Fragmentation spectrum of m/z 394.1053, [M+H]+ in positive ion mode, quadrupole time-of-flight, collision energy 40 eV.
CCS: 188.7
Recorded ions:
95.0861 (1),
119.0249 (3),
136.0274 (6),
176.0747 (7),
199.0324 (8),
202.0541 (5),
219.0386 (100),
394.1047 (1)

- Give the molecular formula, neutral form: C15H18F3N3O4S
- Identify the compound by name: 9,9-dioxo-N-[6-(2,2,2-trifluoroethoxy)pyridin-3-yl]-9lambda6-thia-3-azabicyclo[4.2.1]nonane-3-carboxamide
- Structure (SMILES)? O=C(Nc1ccc(OCC(F)(F)F)nc1)N1CCC2CCC(C1)S2(=O)=O
